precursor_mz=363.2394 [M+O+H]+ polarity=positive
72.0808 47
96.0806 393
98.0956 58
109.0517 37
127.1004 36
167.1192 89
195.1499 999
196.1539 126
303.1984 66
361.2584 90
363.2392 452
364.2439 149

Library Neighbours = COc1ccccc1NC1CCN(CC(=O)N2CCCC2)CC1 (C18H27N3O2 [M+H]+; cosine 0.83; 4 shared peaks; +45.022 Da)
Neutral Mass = 346.2369
Formula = C19H30N4O2
Precursor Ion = C19H31N4O3+
Groups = lactam, tertiary amine, pyridine, pyrrolidine
Smiles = CC(C)N1CCC(N2CCC(Oc3ccnc(CN(C)C)c3)C2)C1=O
Name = 3-({2-[(dimethylamino)methyl]pyridin-4-yl}oxy)-1'-(propan-2-yl)-[1,3'-bipyrrolidin]-2'-one
Instrument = Bruker timsTOF Pro 2
Collision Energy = 20/40/60 eV combined
Ccs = 184.3
